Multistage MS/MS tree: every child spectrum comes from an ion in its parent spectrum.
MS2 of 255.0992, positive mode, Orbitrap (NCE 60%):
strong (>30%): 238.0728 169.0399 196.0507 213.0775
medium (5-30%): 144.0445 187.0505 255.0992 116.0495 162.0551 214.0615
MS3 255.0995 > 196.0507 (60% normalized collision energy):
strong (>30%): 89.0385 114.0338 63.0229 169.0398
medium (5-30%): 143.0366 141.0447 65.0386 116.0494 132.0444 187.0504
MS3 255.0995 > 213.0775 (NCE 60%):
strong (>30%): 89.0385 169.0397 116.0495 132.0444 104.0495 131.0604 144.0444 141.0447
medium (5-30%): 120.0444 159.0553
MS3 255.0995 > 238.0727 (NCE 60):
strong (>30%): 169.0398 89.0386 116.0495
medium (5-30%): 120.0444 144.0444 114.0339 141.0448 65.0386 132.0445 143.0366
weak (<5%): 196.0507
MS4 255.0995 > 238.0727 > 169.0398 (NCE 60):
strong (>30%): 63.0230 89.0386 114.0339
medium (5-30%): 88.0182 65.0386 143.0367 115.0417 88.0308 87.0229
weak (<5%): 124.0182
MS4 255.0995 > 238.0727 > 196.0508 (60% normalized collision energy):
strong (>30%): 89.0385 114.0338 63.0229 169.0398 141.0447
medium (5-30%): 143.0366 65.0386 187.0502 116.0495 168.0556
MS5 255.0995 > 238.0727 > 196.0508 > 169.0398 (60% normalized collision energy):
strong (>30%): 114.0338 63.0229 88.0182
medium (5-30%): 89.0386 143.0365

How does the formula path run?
C12H11N6O+ -(CH2N2)-> C11H9N4O+
C12H11N6O+ -(H3N)-> C12H8N5O+ -(CH2N2)-> C11H6N3O+ -(CHN)-> C10H5N2O+
1. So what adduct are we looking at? [M+H]+
2. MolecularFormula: C12H10N6O
3. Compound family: Organoheterocyclic compounds > Pteridines and derivatives
4. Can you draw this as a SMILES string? Nc1nc(N)c2nc(-c3cccc(O)c3)cnc2n1
